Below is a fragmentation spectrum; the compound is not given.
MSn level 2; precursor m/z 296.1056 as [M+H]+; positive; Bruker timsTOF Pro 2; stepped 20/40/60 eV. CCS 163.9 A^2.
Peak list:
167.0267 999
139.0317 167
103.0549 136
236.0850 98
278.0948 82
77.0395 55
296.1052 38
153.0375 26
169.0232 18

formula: C15H18ClNO3
smiles: Cc1cc(Cl)c(C(=O)N2CCCC2CC(=O)O)cc1C
